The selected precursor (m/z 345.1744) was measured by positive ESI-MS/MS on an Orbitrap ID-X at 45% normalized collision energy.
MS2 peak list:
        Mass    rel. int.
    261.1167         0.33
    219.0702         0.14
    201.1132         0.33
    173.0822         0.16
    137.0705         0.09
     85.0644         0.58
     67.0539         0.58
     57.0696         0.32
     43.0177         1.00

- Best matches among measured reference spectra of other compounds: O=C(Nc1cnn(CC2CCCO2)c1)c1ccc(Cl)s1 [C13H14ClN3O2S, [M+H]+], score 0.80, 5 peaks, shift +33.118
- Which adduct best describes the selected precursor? [M+H]+
- Monoisotopic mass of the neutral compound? 344.1671
- Formulas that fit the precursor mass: C18H24N4OS (+0.1 ppm), C18H30ClO2P (-0.2 ppm), C12H27Cl2FN6 (+3.8 ppm), C15H22F6N2 (-4.6 ppm), C16H29N2O2PS (-4.7 ppm); 27 CHNOPSFCl formulas within 5 ppm
- Molecular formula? C18H24N4OS
- Which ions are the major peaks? 261.1167 C13H17N4S+, 219.0702 C10H11N4S+, 201.1132 C11H13N4+, 173.0822 C9H9N4+, 85.0644 C5H9O+, 67.0539 C5H7+, 57.0696 C4H9+, 43.0177 C2H3O+
- Enter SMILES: CC1CN(c2nnc(-c3ccccc3)n2CC2CCCO2)CCS1
